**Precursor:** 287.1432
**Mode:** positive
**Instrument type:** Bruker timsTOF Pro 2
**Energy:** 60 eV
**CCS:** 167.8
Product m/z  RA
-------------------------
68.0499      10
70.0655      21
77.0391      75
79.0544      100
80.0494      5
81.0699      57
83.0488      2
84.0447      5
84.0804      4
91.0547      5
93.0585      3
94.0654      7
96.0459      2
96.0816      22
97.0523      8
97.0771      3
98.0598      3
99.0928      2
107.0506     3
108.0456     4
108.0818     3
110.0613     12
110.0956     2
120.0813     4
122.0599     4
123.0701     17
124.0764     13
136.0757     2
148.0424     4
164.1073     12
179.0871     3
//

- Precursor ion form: [M+H]+
- What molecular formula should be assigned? C13H22N2O3S
- Structure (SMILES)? CN(C(=O)C1CC1C1CC1)C1CCN(S(C)(=O)=O)C1
